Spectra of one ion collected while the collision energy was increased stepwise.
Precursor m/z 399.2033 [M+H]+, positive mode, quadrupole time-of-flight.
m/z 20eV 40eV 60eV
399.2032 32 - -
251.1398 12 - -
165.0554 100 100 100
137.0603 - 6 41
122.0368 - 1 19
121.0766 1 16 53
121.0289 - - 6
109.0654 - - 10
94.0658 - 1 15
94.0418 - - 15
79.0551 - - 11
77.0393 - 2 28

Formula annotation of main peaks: 251.1398 C13H19N2O3+; 165.0554 C9H9O3+; 137.0603 C8H9O2+; 121.0766 C7H9N2+; 109.0654 C7H9O+; 94.0658 C6H8N+; 79.0551 C6H7+; 77.0393 C6H5+
Determine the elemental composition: C21H26N4O4
Write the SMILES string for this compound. COc1ccc(C(=O)N2CCN(C(=O)C3CCc4[nH]ncc4C3)CC2)cc1OC
